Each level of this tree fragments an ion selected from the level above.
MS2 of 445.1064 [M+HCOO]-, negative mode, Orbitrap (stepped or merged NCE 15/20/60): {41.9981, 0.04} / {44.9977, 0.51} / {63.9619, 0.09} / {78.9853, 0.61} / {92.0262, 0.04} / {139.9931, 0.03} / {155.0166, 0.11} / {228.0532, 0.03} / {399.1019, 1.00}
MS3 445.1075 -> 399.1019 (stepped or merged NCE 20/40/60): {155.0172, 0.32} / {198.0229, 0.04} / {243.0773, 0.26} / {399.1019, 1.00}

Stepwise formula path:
C21H21N2O7S- -(CH2O2)-> C20H19N2O5S-
- What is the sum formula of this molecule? C20H20N2O5S
- Any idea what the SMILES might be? c1(OC)ccc(-c2nc(CCNC(=O)c3cccc(S(C)(=O)=O)c3)co2)cc1
